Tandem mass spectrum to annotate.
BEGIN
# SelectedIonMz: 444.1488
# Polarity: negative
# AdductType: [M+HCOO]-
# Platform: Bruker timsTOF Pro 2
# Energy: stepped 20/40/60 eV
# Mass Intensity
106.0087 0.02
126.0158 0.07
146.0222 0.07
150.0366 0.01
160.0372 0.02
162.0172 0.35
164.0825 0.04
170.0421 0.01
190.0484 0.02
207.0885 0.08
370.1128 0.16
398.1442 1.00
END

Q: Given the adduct [M+HCOO]-, what is the neutral mass? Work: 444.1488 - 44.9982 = 399.1506 Da.
Of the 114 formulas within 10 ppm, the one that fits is C17H20F3N5O3 (-3.1 ppm, RDBE 9).
My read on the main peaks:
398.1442 C17H19F3N5O3-, loss of formic acid from the adduct (CH2O2)
370.1128 C15H15F3N5O3-, loss of C3H6O2 (methyl acetate or propionic acid)
207.0885 C9H11N4O2-, loss of C9H10F3NO3
164.0825 C8H10N3O-, loss of C10H11F3N2O4
162.0172 C6H3F3NO-, loss of C12H18N4O4
146.0222 C6H3F3N-, loss of C12H18N4O5
Match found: C17H20F3N5O3 / CCOc1nc(C(F)(F)F)ccc1C(=O)NC1CCc2nc(COC)nn2C1
Stereochemistry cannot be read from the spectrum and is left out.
